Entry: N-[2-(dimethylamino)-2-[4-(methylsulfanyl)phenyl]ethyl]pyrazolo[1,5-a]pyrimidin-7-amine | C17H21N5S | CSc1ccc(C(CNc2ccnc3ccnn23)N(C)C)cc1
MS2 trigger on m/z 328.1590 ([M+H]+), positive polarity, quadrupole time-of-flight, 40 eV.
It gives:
235.098	999	C14H11N4+
190.070	523	C11H12NS+
154.066	437
283.102	399	C15H15N4S+
175.046	322	C10H9NS+
149.043	231	C9H9S+
147.105	176	C10H13N+
